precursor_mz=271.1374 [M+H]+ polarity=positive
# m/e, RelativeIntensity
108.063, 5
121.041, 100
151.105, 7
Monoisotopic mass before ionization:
270.1292
Candidate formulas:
C12H16F2N4O (+3.4 ppm), C14H22O3S (+4.3 ppm), C12H19FN4S (-4.9 ppm), C10H22O8 (-5.0 ppm); 19 CHNOPSFCl formulas within 10 ppm
Elemental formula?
C12H16F2N4O
Formula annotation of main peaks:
151.105 C6H13F2N2+; 121.041 C6H5N2O+; 108.063 C4H8F2N+
Q: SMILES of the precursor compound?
O=C(Nc1cccnc1)N1CCN(CC(F)F)CC1
Known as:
4-(2,2-difluoroethyl)-N-(pyridin-3-yl)piperazine-1-carboxamide
Instrument:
Bruker timsTOF Pro 2
CE:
40 eV
CCS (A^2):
167.6
